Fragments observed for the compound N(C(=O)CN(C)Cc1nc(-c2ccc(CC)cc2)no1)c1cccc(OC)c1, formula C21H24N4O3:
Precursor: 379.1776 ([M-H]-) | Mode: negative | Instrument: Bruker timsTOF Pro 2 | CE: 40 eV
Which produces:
{107.0378, 43.1%} {110.0113, 2.7%} {122.0607, 100.0%} {125.0352, 17.1%} {134.0238, 9.5%} {147.0315, 2.2%} {193.0983, 8.1%}
